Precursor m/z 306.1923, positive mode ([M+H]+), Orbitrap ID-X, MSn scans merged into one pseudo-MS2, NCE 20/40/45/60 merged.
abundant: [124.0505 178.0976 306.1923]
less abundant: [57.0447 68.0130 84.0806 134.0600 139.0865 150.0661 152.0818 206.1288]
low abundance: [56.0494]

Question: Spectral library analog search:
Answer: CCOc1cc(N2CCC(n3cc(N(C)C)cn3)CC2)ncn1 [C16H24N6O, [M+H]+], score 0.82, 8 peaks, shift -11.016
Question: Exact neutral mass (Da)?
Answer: 305.1852
Question: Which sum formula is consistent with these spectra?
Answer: C15H23N5O2
Question: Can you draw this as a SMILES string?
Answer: CCOc1cc(N2CCC(N3CCCNC3=O)CC2)ncn1
